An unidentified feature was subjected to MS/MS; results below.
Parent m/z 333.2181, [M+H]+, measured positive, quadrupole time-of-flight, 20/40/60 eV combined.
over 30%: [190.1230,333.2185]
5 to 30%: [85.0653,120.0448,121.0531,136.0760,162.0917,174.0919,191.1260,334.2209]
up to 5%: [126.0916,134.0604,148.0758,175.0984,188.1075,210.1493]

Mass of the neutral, [M+H]+ basis: 333.2181 - 1.0073 = 332.2108 Da
Candidates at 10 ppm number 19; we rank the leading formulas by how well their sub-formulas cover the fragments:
C19H28N2O3 +2.5 ppm, 74%
C13H29N6O2P +5.6 ppm, 30%
C12H25FN8O2 +7.1 ppm, 23%
C19H28N2O3 was retained as the molecular formula: +2.5 ppm, RDBE 7, best fragment agreement.
Sub-formulas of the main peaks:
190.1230 C12H16NO+, loss of C7H13NO2
162.0917 C10H12NO+, loss of C9H17NO2
136.0760 C8H10NO+, loss of C11H19NO2
121.0531 C7H7NO+, loss of C12H22NO2
85.0653 C5H9O+, loss of C14H20N2O2
Suggested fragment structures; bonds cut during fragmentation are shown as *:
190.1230 *C1CCN(c2ccccc2OC)CC1
121.0531 *N(*)c1ccccc1OC
85.0653 *C1CCCCO1
The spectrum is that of N-[1-(2-methoxyphenyl)piperidin-4-yl]-2-(oxan-2-yl)acetamide, C19H28N2O3, SMILES COc1ccccc1N1CCC(NC(=O)CC2CCCCO2)CC1.
